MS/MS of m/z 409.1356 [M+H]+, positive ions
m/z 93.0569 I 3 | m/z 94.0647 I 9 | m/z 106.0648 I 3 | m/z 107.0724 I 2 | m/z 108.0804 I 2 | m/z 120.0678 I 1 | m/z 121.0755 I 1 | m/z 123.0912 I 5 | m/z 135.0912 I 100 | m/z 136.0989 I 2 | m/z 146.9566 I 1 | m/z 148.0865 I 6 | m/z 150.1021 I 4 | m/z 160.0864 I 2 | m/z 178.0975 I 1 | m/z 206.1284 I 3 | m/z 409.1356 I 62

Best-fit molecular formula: C18H24N4O3S2
Write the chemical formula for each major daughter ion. 150.1021 C8H12N3+; 148.0865 C8H10N3+; 135.0912 C8H11N2+; 123.0912 C7H11N2+; 94.0647 C6H8N+
Structure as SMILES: CN(C)c1ccc(CNC(=O)C2CCN(S(=O)(=O)c3cccs3)CC2)cn1
Instrument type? Orbitrap ID-X
CE: NCE 20/30/45/60 merged
